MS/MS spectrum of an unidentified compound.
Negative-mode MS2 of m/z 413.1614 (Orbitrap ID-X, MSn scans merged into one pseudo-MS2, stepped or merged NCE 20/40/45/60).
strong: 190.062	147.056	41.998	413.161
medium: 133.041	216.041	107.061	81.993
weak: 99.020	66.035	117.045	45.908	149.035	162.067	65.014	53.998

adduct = [M-H]-
formula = C24H22N4O3
smiles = Cc1ccc(-c2cccc(CNC(=O)Nc3cccc(N4C(=O)CNC4=O)c3)c2)cc1
